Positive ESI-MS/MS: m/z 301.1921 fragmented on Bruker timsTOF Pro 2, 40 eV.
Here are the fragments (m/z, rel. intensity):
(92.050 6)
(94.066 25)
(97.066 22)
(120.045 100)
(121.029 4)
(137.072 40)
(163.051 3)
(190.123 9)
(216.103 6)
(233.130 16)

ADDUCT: [M+H]+
FORMULA: C18H24N2O2
SMILES: CC1(C)CC1C(=O)Nc1ccc(C(=O)NC2CCCC2)cc1
